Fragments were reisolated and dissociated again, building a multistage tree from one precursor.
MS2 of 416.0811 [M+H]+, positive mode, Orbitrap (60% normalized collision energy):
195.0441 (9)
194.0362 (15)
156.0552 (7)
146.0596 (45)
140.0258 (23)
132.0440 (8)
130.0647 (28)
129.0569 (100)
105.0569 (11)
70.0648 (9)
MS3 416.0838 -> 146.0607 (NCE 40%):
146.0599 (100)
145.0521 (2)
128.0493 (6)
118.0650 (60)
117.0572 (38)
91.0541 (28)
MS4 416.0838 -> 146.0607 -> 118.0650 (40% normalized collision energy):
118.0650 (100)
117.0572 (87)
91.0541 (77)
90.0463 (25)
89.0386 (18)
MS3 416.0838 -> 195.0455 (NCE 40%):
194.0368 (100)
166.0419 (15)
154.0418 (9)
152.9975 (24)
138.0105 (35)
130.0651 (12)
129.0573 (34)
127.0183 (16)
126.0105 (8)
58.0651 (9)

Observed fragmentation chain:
C20H19ClN3O3S+ -(C11H11ClN2O2S)-> C9H8NO+ -(CO)-> C8H8N+
1. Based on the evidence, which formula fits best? C20H18ClN3O3S
2. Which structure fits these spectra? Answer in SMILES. CN(C1CCN(c2ccccc2Cl)C1=O)S(=O)(=O)c1cccc2cnccc12
